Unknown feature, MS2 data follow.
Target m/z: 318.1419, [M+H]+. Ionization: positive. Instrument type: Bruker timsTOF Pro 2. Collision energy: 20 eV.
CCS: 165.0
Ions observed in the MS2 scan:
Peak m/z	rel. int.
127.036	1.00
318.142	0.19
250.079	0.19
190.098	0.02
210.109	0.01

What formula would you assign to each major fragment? 250.079 C12H10F2N3O+, 127.036 C7H5F2+
Loss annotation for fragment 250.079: C5H8
Elemental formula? C17H17F2N3O
Rings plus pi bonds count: 10
Propose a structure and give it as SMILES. O=C(c1cnccn1)N(Cc1c(F)cccc1F)C1CCCC1
Common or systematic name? N-cyclopentyl-N-[(2,6-difluorophenyl)methyl]pyrazine-2-carboxamide
